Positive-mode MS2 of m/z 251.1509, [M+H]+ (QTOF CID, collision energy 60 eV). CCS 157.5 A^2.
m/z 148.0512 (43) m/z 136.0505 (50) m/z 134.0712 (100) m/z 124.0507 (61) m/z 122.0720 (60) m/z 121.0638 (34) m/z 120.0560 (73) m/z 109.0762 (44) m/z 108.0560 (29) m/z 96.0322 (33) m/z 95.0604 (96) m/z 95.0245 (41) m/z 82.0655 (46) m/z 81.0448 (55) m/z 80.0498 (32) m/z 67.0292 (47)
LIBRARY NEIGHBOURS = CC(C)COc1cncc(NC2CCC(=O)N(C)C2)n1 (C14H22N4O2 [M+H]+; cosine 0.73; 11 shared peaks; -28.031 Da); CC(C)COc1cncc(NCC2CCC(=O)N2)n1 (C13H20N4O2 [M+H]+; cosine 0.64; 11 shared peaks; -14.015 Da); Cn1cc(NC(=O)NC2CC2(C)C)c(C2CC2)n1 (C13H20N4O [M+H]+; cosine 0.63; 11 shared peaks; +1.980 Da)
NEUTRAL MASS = 250.1430
FORMULA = C12H18N4O2
FRAGMENTS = 134.0712 C7H8N3+, 124.0507 C5H6N3O+, 122.0720 C6H8N3+, 120.0560 C6H6N3+, 95.0604 C5H7N2+
SMILES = c1ncc(NC2CCC(=O)N(C)C2)nc1OCC
